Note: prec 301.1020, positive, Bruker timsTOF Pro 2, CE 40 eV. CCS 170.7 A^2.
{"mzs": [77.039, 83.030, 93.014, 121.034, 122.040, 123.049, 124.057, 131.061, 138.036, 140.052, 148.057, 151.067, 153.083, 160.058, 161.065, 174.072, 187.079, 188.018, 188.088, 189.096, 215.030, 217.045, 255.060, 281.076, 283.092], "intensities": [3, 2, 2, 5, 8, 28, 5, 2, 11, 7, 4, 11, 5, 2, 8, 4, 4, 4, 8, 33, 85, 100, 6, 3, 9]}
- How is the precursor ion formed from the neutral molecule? [M+H]+
- Write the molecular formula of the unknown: C13H17FN2O3S
- Can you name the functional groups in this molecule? alcohol; aniline nitrogen; sulfonamide; benzene ring; pyrrolidine; aryl fluoride
- Molecular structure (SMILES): c1(N2CC(O)C3(CC3)C2)ccc(S(=O)(=O)NC)cc1F
